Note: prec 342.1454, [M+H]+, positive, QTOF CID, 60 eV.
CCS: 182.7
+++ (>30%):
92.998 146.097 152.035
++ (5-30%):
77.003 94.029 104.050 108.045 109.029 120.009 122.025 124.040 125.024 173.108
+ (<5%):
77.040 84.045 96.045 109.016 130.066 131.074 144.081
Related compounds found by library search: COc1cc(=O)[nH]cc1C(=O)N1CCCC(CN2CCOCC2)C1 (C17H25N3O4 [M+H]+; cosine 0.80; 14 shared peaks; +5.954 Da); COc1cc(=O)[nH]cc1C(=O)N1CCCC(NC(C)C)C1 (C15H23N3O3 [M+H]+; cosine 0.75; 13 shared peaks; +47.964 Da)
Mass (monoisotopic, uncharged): 341.1376
Which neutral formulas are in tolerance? C18H19N3O4 (+1.7 ppm), C12H21F2N3O6 (-5.0 ppm), C10H24ClN7O2S (-5.7 ppm), C18H20ClN5 (-7.6 ppm), C15H23N3O4S (-8.2 ppm); 54 CHNOPSFCl formulas within 10 ppm
Best-fit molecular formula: C18H19N3O4
Interpreted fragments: 152.035 C7H6NO3+, 146.097 C10H12N+, 124.040 C6H6NO2+, 120.009 C6H2NO2+, 92.998 C5HO2+
Which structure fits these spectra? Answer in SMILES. COc1cc(=O)[nH]cc1C(=O)NC1CCCN(c2ccccc2)C1=O
Which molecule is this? 4-methoxy-6-oxo-N-(2-oxo-1-phenylpiperidin-3-yl)-1,6-dihydropyridine-3-carboxamide
